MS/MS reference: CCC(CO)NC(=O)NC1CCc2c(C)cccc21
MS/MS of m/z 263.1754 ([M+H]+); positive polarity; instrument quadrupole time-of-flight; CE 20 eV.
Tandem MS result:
90.092 | 100
131.086 | 70
133.098 | 14
263.176 | 3
